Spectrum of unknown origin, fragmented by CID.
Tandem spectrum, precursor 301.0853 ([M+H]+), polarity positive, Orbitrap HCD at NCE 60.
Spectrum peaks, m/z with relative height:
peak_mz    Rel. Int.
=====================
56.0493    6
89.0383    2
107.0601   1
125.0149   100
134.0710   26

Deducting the [M+H]+ adduct from the precursor gives 301.0853 - 1.0073 = 300.0780 Da.
5 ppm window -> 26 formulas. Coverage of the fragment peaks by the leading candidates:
C10H10F2N6O3 -0.7 ppm, 100%
C15H13ClN4O +0.8 ppm, 100%
C14H13N4O2P +1.4 ppm, 100%
C13H9FN6O2 +3.1 ppm, 100%
Same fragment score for C15H13ClN4O and C10H10F2N6O3; reported formula C15H13ClN4O (error +0.8 ppm, RDBE 11).
Taking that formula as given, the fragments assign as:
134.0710 C7H8N3+, loss of C8H6ClNO
125.0149 C7H6Cl+, loss of C8H8N4O; chlorobenzyl
Fragment-to-structure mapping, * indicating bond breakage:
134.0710 *c1ccc2nc(C)cn2n1
125.0149 *Cc1ccccc1Cl
Assigned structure Cc1cn2nc(C(=O)NCc3ccccc3Cl)ccc2n1; molecular formula C15H13ClN4O.
